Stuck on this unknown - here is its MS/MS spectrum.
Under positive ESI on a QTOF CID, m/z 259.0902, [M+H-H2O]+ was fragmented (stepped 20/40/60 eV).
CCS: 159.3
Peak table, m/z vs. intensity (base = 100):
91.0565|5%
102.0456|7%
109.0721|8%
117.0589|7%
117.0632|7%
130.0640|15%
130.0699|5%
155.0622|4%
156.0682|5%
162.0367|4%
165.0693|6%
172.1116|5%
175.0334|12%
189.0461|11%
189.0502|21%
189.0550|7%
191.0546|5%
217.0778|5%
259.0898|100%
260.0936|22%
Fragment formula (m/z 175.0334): C9H7N2S+
Neutral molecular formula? C14H16N2O2S
RDBE: 8
What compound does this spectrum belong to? 2-({1-[4-(propan-2-yl)phenyl]-1H-imidazol-2-yl}sulfanyl)acetic acid
Putative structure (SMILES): CC(C)c1ccc(-n2ccnc2SCC(=O)O)cc1
